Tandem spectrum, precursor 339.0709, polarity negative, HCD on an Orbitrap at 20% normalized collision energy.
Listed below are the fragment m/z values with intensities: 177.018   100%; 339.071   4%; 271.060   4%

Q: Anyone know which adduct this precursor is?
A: [M-H]-
Q: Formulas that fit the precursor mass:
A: C16H15ClF2N2O2 (-2.5 ppm), C15H16O9 (-3.7 ppm), C10H13N8O4P (-4.6 ppm); 53 CHNOPSFCl formulas within 5 ppm
Q: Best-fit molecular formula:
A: C15H16O9
Q: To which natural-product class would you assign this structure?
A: Shikimates and Phenylpropanoids > Coumarins
Q: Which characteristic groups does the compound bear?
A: phenol, alcohol, glycoside, benzene ring
Q: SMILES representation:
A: O=c1ccc2cc(O)c(OC3OC(CO)C(O)C(O)C3O)cc2o1
Q: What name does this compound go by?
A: Cichoriin
Q: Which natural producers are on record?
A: Taraxacum officinale, Cichorium intybus, Fraxinus ornus, Fraxinus insularis and 1 more
